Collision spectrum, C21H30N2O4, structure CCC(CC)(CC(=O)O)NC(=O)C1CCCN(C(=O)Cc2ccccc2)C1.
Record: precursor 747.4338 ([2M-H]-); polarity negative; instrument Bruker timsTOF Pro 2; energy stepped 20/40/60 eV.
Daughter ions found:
# Intense
373.2145 [C21H29N2O4-]
# Moderate
255.1722 [C13H23N2O3-]
# Faint
117.0340 [C8H5O-] 127.0876 [C6H11N2O-] 245.1304 [C14H17N2O2-]
